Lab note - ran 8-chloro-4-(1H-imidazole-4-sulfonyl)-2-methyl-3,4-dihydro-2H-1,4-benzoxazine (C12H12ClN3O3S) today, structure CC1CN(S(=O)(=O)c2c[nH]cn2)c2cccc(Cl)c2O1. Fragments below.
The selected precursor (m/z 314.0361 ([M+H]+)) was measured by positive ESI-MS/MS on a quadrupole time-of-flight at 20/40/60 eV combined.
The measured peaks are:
98.9999 = 8 = C5H4Cl+, 114.0115 = 4 = C3H4N3S+, 126.9950 = 9 = C6H4ClO+, 142.0057 = 8 = C6H5ClNO+, 147.0681 = 3, 154.0057 = 80 = C7H5ClNO+, 165.0106 = 3 = C9H6ClO+, 168.0202 = 4 = C8H7ClNO+, 182.0370 = 6 = C9H9ClNO+, 183.0447 = 100, 314.0369 = 3 = C12H13ClN3O3S+
